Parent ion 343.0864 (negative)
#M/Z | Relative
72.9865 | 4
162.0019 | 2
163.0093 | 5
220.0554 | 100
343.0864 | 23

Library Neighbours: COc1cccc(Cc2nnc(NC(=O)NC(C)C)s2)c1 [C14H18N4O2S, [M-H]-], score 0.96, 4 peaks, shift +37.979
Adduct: [M-H]-
Candidate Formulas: C16H16N4O3S (-1.8 ppm), C18H17ClN2O3 (+2.6 ppm), C16H13F5N2O (-3.3 ppm), C18H20Cl2F2 (+7.7 ppm), C19H20O2S2 (+9.3 ppm); 95 CHNOPSFCl formulas within 10 ppm
Formula: C16H16N4O3S
Fragments: 220.0554 C10H10N3OS-
Smiles: COc1cccc(Cc2nnc(NC(=O)NCc3ccco3)s2)c1
Instrument: Bruker timsTOF Pro 2
Collision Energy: 20/40/60 eV combined
Ccs: 277.1
